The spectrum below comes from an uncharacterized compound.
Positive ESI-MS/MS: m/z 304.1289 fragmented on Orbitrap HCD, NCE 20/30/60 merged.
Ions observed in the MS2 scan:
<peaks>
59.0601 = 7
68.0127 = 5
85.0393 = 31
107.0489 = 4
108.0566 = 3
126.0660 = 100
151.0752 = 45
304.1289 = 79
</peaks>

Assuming [M+H]+, subtracting the adduct gives 304.1289 - 1.0073 = 303.1216 Da for the neutral.
Neutral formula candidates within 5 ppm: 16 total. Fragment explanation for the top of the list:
C15H17N3O4 -0.9 ppm, 100%
C10H18ClN7O2 +1.9 ppm, 100%
C9H18N7O3P +2.5 ppm, 100%
C12H18FN3O5 -4.7 ppm, 100%
Rather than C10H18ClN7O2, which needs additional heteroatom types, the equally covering C15H17N3O4 is selected (-0.9 ppm, RDBE 9).
Breaking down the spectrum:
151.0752 C9H11O2+, loss of C6H7N3O2
126.0660 C5H8N3O+, loss of C10H10O3
107.0489 C7H7O+, loss of C8H11N3O3; hydroxybenzyl
Annotated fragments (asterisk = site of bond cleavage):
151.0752 *Cc1ccc(OC)c(OC)c1
126.0660 *Nc1cc(OC)ncn1
ID: COc1cc(NC(=O)Cc2ccc(OC)c(OC)c2)ncn1  FORMULA: C15H17N3O4
